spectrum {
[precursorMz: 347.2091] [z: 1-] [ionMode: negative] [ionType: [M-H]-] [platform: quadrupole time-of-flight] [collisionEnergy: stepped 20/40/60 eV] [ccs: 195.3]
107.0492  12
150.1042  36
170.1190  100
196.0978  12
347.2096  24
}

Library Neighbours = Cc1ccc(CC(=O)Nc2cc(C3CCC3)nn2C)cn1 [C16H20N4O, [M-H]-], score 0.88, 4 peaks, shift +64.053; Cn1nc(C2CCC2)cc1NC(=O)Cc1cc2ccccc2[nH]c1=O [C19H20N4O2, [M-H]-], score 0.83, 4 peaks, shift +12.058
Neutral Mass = 348.2161
Formula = C18H28N4O3
Groups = carboxylic acid; urea; pyrimidine
Smiles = CC(C)Cc1ncc(NC(=O)NC(C)C2CC(C(=O)O)C2(C)C)cn1
